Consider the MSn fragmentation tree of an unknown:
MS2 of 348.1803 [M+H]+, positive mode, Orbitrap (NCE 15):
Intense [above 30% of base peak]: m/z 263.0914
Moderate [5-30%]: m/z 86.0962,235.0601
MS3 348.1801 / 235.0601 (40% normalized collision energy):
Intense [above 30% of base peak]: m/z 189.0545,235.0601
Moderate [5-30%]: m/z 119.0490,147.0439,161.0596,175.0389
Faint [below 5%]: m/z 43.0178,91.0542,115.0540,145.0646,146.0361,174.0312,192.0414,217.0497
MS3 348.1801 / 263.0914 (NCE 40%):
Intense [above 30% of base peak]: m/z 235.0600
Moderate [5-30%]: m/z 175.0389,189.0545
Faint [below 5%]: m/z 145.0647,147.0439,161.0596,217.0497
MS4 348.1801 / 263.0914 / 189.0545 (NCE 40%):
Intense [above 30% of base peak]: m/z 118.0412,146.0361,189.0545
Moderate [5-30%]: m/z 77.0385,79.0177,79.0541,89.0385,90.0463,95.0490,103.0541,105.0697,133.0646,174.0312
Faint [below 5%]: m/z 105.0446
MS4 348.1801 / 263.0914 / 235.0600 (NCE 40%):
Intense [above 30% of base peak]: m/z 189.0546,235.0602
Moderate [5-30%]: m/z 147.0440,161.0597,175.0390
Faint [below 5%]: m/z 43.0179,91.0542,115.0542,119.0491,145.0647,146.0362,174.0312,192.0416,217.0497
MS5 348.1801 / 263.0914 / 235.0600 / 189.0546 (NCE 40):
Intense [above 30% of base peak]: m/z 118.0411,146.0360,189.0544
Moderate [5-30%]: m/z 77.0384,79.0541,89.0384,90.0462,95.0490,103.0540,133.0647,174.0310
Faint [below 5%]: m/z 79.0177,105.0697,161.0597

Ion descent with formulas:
C19H26NO5+, minus C7H15N gives C12H11O5+
C19H26NO5+, minus C5H11N gives C14H15O5+, minus C3H6O2 gives C11H9O3+
C19H26NO5+, minus C5H11N gives C14H15O5+, minus C2H4 gives C12H11O5+, minus CH2O2 gives C11H9O3+
{"formula": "C19H25NO5", "smiles": "CCOC(=O)c1c(C)oc2c(CN3CCCCC3)cc(OC)c(O)c12", "name": "ethyl 4-hydroxy-5-methoxy-2-methyl-7-(1-piperidinylmethyl)-1-benzofuran-3-carboxylate"}
